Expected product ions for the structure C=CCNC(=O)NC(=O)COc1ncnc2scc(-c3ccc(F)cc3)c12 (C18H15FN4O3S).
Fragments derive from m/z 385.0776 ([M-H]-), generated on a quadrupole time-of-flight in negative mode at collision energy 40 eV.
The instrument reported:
minor [below 5%]	202.014 190.012 151.002 83.025
intermediate [5-30%]	259.034 177.017
dominant [above 30% of base peak]	245.020 218.008
Ion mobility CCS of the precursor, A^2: 196.6
